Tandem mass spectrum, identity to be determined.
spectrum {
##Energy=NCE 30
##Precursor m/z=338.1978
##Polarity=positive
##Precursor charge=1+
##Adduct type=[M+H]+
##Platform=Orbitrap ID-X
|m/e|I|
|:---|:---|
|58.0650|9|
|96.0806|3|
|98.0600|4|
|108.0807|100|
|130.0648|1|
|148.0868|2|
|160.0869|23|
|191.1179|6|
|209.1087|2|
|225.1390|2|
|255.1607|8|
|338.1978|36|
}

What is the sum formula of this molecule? C19H23N5O. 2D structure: Cc1cc(CN2CC3CN(c4nc5ccccc5n4C)CC3C2)no1.
